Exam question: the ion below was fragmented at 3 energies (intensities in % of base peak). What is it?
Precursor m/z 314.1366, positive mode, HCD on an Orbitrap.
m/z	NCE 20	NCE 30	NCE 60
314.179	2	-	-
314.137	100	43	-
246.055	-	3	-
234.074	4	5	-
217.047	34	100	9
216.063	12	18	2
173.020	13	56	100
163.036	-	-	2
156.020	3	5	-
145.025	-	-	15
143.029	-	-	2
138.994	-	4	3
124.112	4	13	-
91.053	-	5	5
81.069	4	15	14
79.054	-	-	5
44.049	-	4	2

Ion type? [M+H]+. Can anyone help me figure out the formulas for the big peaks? 217.047 C10H8F3O2+, 216.063 C10H9F3NO+, 145.025 C7H4F3+, 124.112 C8H14N+, 81.069 C6H9+. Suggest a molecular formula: C16H18F3NO2. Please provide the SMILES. c1cc(C(F)(F)F)ccc1C(=O)N1CCOC2CCCCC21.
